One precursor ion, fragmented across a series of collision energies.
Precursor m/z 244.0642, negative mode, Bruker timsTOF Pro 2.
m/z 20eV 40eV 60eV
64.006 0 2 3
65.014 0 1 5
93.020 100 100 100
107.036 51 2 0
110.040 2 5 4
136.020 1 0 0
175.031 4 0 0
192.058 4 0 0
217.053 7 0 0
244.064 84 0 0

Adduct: [M-H]-
Formula: C11H8FN5O
Smiles: c1nnc(C#N)n1CC(=O)Nc1ccc(F)cc1
